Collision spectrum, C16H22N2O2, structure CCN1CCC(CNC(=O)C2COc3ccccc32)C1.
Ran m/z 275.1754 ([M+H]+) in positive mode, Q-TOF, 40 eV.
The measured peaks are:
Intense (30-100%): 119.050, 91.055, 112.113
Moderate (5-30%): 110.097, 275.176, 98.097, 84.081, 129.139
CCS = 162.8
